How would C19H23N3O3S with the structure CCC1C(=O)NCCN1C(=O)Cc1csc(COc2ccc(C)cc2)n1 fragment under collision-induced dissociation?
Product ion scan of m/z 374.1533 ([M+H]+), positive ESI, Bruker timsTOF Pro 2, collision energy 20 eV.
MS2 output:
	127.087 | 11 [C6H11N2O+]
	140.018 | 10 [C6H6NOS+]
	238.101 | 20 [C11H16N3OS+]
	246.059 | 12 [C13H12NO2S+]
	266.096 | 27 [C12H16N3O2S+]
	267.104 | 47
	346.160 | 11 [C18H24N3O2S+]
	374.154 | 100 [C19H24N3O3S+]
